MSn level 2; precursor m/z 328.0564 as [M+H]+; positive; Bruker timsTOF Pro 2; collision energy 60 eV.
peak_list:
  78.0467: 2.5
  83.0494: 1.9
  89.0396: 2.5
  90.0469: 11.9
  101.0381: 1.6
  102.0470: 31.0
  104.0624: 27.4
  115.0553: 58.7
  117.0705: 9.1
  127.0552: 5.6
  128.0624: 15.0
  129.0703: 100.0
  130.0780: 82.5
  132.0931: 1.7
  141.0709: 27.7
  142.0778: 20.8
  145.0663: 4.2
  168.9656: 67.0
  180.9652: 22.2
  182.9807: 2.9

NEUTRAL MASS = 327.0470
FORMULA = C14H18BrNO3
PRECURSOR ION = C14H19BrNO3+
SMILES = O=C(NCCO)C1(c2cccc(Br)c2)CCOCC1
